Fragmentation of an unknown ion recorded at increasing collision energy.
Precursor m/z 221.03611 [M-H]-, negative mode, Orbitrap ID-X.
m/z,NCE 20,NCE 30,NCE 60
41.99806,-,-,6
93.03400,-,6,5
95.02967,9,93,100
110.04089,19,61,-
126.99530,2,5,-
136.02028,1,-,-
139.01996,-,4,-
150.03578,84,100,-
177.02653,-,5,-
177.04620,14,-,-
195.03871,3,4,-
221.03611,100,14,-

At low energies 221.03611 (C10H6FN2O3-) dominates the spectrum; 95.02967 (C6H4F-) does so at high energies.
Major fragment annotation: 177.04620 C9H6FN2O-, 95.02967 C6H4F-. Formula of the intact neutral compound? C10H7FN2O3. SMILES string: O=C(O)c1nn(-c2ccc(F)cc2)cc1O. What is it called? 1-(4-fluorophenyl)-4-hydroxy-1H-pyrazole-3-carboxylic acid.
